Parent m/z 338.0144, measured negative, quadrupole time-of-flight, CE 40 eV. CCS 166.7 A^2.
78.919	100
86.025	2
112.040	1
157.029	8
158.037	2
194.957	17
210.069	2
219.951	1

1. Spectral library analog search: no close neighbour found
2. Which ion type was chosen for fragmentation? [M-H]-
3. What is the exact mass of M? 339.0219
4. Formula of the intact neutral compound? C13H14BrN3O3
5. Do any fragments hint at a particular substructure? 78.919 = bromide
6. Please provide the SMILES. O=C(NC1CCOCC1O)c1cnn2cccc(Br)c12
